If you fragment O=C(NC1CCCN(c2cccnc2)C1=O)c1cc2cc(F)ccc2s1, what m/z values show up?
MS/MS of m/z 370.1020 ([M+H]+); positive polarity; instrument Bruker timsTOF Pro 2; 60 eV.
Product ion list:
78.034 54; 79.042 85; 94.053 83; 96.045 61; 105.045 99; 107.030 291; 107.061 62; 119.061 96; 121.040 138; 147.092 314; 151.002 476; 178.997 999
CCS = 192.6
